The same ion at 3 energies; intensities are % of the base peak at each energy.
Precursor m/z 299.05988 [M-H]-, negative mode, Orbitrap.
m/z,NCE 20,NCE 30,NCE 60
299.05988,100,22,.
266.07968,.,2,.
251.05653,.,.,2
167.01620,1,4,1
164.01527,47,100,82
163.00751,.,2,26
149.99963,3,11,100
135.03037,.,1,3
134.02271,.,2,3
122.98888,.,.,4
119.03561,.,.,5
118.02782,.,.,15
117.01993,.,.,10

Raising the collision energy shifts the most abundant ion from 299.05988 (C14H11N4O2S-) to 149.99963 (C5H2N4S-).
{"formula": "C14H12N4O2S", "smiles": "COc1ccc(C(=O)CSc2ncnc3nc[nH]c23)cc1"}
